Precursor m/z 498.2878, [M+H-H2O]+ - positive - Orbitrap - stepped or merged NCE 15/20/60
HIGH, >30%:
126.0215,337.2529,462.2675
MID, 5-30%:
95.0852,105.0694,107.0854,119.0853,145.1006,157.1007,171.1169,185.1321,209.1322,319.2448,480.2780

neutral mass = 515.2917
fragments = 480.2780 C26H42NO5S+; 462.2675 C26H40NO4S+; 337.2529 C24H33O+; 171.1169 C13H15+; 126.0215 C2H8NO3S+
formula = C26H45NO7S
np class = Terpenoids; Steroids
smiles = CC(CCC(=O)NCCS(=O)(=O)O)C1CCC2C3C(O)CC4CC(O)CCC4(C)C3CC(O)C12C
name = Taurocholic acid
reported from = Homo sapiens
